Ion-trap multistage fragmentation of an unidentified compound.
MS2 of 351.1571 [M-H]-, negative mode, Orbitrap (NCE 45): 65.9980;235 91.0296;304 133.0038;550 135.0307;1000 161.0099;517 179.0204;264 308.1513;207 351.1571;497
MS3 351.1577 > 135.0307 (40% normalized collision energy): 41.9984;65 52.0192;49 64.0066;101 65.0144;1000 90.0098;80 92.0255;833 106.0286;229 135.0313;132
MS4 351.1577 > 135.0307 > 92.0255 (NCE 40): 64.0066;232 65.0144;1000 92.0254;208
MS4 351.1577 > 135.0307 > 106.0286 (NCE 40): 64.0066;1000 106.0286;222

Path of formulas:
C18H19N6O2- -(C13H16N2O)-> C5H3N4O- -(CHNO)-> C4H2N3-
C18H19N6O2- -(C13H16N2O)-> C5H3N4O- -(CHO)-> C4H2N4-
1. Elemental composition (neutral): C18H20N6O2
2. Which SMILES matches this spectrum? Cc1cccc(N2CCN(C(=O)c3[nH]nc4c(=O)[nH]cnc34)CC2)c1C
